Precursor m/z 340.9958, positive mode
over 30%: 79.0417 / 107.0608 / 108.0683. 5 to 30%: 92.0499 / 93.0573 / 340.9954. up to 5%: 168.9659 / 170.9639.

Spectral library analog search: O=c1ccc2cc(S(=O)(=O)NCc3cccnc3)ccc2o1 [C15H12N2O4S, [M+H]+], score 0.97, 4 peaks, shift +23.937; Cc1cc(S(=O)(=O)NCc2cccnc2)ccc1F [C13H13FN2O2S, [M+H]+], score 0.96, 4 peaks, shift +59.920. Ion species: [M+H]+. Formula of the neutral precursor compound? C13H13BrN2O2S. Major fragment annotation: 108.0683 C6H8N2+, 107.0608 C6H7N2+, 79.0417 C5H5N+. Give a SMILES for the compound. Cc1cc(Br)cc(S(=O)(=O)NCc2cccnc2)c1. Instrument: Bruker timsTOF Pro 2. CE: 40 eV. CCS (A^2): 174.3.
